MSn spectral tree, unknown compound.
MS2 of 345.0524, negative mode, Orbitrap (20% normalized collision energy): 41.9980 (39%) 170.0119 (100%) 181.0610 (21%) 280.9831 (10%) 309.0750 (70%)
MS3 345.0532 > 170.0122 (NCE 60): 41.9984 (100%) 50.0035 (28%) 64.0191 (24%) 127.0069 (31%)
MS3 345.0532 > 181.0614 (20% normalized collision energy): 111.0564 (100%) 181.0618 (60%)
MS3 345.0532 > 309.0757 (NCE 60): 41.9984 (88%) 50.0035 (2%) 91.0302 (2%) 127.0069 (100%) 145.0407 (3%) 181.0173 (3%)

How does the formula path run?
C13H15Cl2N4O3- -(C7H10ClNO2)-> C6H5ClN3O-
C13H15Cl2N4O3- -(C5H6Cl2N2)-> C8H9N2O3-
C13H15Cl2N4O3- -(ClH)-> C13H14ClN4O3-
Adduct: [M+Cl]-
Formula: C13H15ClN4O3
Smiles: N(C(=O)NC1CC(=O)N(C(C)C)C1=O)c1cncc(Cl)c1
